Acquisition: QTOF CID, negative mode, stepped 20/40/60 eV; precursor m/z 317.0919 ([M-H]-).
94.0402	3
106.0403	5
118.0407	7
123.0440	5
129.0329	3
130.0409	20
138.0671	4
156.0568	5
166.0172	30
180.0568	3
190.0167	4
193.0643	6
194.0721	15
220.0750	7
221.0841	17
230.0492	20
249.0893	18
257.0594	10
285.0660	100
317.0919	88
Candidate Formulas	C14H15ClN6O (-1.3 ppm), C13H25Cl2FOS (+1.4 ppm), C7H14F4N8S (-2.0 ppm), C14H20ClFN2OS (+7.2 ppm); 66 CHNOPSFCl formulas within 10 ppm
Formula	C14H15ClN6O
Fragments	285.0660 C13H10ClN6-; 166.0172 C7H5ClN3-; 130.0409 C7H4N3-
Name	5-chloro-2-[(3S,4S)-3-methoxy-4-(1H-1,2,3-triazol-4-yl)pyrrolidin-1-yl]-4-methylpyridine-3-carbonitrile
Smiles	COC1CN(c2ncc(Cl)c(C)c2C#N)CC1c1c[nH]nn1
